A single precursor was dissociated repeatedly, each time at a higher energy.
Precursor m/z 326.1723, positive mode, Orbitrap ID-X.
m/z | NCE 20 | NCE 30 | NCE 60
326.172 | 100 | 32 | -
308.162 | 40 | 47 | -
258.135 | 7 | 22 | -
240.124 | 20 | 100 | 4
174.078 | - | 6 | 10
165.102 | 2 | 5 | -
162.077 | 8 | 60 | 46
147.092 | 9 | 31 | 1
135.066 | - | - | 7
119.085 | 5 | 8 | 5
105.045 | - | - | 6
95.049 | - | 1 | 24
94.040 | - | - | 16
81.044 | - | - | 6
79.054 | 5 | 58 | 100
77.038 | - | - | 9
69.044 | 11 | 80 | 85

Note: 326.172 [C16H20N7O+] is the top peak at low CE, replaced by 79.054 [C6H7+] once the energy is high.
Ionized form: [M+H]+. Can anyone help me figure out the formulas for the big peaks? 308.162 C16H18N7+; 258.135 C13H16N5O+; 240.124 C13H14N5+; 162.077 C7H8N5+; 147.092 C9H11N2+; 95.049 C6H7O+; 94.040 C4H4N3+; 79.054 C6H7+. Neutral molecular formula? C16H19N7O. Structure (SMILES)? c1nccn1-c1ccnc(NC2CC(Cn3cccn3)CC2O)n1.
